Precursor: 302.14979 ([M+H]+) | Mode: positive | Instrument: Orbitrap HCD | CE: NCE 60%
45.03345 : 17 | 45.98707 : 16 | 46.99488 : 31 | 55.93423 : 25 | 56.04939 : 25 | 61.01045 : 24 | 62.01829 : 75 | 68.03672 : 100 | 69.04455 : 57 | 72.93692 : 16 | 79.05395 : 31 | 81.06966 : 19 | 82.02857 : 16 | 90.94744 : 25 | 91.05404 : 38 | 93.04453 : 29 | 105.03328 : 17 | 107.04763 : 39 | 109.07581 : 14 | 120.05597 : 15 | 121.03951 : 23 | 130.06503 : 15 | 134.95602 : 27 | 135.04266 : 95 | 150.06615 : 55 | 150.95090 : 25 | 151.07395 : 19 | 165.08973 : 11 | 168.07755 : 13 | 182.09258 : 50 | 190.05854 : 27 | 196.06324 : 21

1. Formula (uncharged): C16H19N3O3
2. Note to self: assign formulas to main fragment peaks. 182.09258 C8H12N3O2+; 150.06615 C7H8N3O+; 135.04266 C6H5N3O+; 107.04763 C5H5N3+; 93.04453 C5H5N2+; 91.05404 C7H7+; 79.05395 C6H7+; 56.04939 C3H6N+
3. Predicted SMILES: COCc1nc(OC)cc(N2CC(O)(c3ccccc3)C2)n1
